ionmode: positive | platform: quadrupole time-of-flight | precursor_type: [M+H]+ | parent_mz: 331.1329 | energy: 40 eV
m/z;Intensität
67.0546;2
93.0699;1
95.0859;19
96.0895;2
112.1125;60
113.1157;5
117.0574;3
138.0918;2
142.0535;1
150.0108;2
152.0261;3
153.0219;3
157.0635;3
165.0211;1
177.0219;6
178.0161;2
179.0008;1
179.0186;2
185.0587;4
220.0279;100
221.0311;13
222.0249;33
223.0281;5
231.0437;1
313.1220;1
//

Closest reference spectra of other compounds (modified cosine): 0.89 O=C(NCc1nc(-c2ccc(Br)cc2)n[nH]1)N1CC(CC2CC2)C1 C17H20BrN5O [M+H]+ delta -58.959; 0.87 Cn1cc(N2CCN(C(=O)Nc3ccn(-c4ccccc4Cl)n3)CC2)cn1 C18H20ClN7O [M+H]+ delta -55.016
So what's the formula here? C17H19ClN4O
Inferred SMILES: c1cccc(-n2ccc(NC(=O)N3CC4CCCC4C3)n2)c1Cl
